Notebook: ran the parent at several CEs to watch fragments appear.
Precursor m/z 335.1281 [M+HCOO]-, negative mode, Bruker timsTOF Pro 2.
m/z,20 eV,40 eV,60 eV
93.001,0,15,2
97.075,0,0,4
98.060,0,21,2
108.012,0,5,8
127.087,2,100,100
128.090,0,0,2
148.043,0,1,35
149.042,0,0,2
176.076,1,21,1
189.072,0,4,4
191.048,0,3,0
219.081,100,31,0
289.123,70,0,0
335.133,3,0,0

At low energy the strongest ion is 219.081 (C8H15N2O3S-), but at high energy 127.087 (C6H11N2O-) outgrows it.
Determine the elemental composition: C12H22N2O4S
In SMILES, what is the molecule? C(=O)(NC1CC(O)C1)C1CCCN(S(=O)(=O)CC)C1
